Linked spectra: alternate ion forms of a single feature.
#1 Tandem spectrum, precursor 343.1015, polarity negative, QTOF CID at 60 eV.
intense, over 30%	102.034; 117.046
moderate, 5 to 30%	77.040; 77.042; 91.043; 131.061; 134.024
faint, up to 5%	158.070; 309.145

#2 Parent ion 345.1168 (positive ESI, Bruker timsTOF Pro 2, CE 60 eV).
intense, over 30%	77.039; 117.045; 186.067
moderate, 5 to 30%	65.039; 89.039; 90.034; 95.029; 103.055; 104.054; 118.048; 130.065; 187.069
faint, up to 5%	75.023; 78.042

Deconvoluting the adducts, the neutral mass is 344.1088 from 343.1015 as [M-H]-; 344.1095 from 345.1168 as [M+H]+.
{"formula": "C17H14F2N4O2", "fragments": "from the [M-H]- precursor, 134.024 C7H4NO2-, 102.034 C7H4N-, 77.040 C6H5-", "smiles": "Cc1nn(-c2ccccc2)nc1C(=O)Nc1ccc(OC(F)F)cc1"}
